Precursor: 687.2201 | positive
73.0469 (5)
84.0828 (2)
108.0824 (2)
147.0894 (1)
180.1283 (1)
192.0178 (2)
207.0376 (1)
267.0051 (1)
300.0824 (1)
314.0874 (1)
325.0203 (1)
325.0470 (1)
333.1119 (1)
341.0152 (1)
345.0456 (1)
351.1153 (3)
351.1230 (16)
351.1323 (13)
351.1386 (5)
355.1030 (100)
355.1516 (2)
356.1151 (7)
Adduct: [2M+Na]+
Formula: C15H16F4N2O2
Smiles: CN(C(=O)c1ccc(F)c(C(F)(F)F)c1)C1CCCCNC1=O
Instrument: Bruker timsTOF Pro 2
Collision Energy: 60 eV
Ccs: 243.8
